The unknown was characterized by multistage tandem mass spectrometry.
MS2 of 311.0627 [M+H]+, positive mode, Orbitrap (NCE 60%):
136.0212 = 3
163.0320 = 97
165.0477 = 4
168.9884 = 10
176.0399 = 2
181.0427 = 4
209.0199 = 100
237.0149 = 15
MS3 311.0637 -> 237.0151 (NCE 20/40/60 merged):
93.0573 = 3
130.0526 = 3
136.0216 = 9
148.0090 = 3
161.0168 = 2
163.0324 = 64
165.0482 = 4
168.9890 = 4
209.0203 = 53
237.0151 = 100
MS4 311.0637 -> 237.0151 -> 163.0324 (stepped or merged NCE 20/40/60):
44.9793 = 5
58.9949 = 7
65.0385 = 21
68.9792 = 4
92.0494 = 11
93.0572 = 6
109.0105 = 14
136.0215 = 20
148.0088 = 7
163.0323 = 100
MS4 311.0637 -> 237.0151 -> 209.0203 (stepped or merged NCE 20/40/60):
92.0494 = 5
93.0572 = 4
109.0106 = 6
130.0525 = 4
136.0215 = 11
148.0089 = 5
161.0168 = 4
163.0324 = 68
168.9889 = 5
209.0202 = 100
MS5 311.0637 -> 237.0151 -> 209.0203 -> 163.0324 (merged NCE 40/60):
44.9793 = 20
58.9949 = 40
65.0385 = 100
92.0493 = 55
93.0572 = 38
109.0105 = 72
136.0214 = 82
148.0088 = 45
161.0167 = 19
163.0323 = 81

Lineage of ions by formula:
C12H15N4O2S2+ -(C2H6N2O)-> C10H9N2OS2+ -(C2H2OS)-> C8H7N2S+
C12H15N4O2S2+ -(C2H6N2O)-> C10H9N2OS2+ -(CO)-> C9H9N2S2+ -(CH2S)-> C8H7N2S+
{"formula": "C12H14N4O2S2", "smiles": "n1cnc2sc(C)c(C)c2c1SCC(=O)NC(=O)NC"}
